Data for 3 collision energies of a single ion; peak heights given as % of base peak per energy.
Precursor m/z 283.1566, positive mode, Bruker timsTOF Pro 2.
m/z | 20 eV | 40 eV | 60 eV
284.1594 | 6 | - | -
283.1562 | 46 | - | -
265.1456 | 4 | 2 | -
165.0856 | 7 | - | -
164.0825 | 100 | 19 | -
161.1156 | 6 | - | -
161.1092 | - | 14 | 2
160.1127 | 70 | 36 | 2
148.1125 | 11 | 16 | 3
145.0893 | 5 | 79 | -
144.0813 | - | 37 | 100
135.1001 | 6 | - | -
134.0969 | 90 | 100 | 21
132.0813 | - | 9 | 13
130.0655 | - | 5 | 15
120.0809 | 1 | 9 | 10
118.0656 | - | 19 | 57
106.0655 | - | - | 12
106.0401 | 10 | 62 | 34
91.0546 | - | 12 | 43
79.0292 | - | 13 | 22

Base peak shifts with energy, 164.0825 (C8H10N3O+) first, then 144.0813 (C10H10N+) at the top of the ramp.
ADDUCT: [M+H]+
FRAGMENTS: 164.0825 C8H10N3O+; 161.1092 C10H13N2+; 160.1127 C11H14N+; 148.1125 C10H14N+; 145.0893 C10H11N+; 144.0813 C10H10N+; 134.0969 C9H12N+; 132.0813 C9H10N+
FORMULA: C16H18N4O
SMILES: c12ccccc1N(C)CC(C)N(C(=O)c1cnccn1)C2
NAME: 1,3-dimethyl-4-(pyrazine-2-carbonyl)-2,3,4,5-tetrahydro-1H-1,4-benzodiazepine
